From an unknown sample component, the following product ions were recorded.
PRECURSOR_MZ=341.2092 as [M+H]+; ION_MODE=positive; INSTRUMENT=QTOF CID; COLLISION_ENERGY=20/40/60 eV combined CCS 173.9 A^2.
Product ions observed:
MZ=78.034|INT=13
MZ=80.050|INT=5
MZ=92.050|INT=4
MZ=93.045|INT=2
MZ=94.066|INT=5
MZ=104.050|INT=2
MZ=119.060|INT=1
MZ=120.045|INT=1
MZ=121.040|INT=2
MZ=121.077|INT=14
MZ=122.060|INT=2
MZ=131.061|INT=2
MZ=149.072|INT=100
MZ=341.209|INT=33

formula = C18H24N6O
groups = amide; aniline nitrogen; pyridine; piperidine
name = N-{1-[2-(dimethylamino)pyridine-3-carbonyl]piperidin-4-yl}-6-methylpyridazin-3-amine
smiles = Cc1ccc(NC2CCN(C(=O)c3cccnc3N(C)C)CC2)nn1
